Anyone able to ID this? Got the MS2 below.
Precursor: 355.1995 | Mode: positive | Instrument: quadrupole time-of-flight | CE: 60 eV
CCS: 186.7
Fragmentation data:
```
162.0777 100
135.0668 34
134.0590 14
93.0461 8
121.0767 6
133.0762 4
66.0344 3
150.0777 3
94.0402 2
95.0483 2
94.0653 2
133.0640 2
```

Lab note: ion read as [M+H]+, so M = 355.1995 - 1.0073 = 354.1922 Da.
My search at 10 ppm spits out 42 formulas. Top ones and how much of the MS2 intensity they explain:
C17H22N8O +1.6 ppm, 100%
C16H26N4O5 +5.4 ppm, 100%
C21H26N2O3 -6.0 ppm, 100%
Fragment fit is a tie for C17H22N8O and C16H26N4O5. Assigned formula C17H22N8O (+1.6 ppm, RDBE 11).
Assign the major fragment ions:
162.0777 C7H8N5+, loss of C10H15N3O
135.0668 C6H7N4+, loss of C11H16N4O
133.0762 C8H9N2+, loss of C9H14N6O
121.0767 C7H9N2+, loss of C10H14N6O
93.0461 C5H5N2+, loss of C12H18N6O
Fragmentation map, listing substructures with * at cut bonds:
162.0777 *CNc1ccc2nnc(C)n2n1
135.0668 *c1ccc2nnc(C)n2n1
93.0461 *C(*)c1cnn(C)c1
It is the C17H22N8O compound drawn as Cc1nnc2ccc(NCC3CCC(=O)N(C)C3c3cnn(C)c3)nn12.
